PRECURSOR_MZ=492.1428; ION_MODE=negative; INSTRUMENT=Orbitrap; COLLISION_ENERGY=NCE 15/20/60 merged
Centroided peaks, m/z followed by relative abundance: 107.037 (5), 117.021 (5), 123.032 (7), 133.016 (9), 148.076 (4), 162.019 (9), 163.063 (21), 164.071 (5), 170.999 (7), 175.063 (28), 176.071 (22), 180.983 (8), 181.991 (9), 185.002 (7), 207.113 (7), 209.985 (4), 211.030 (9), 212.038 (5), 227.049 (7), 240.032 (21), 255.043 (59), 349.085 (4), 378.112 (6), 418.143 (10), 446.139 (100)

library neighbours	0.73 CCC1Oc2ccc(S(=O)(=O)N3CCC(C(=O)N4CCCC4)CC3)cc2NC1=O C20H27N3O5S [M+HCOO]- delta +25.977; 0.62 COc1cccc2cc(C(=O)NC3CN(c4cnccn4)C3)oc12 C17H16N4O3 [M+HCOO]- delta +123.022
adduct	[M+HCOO]-
formula	C21H25N3O6S
fragments	255.043 C10H11N2O4S-, 240.032 C10H10NO4S-, 176.071 C10H10NO2-
smiles	CCC1Oc2ccc(S(=O)(=O)N3CCC(C(=O)NCc4ccco4)CC3)cc2NC1=O
name	1-[(2-ETHYL-3-OXO-3,4-DIHYDRO-2H-1,4-BENZOXAZIN-6-YL)SULFONYL]-N-[(FURAN-2-YL)METHYL]PIPERIDINE-4-CARBOXAMIDE
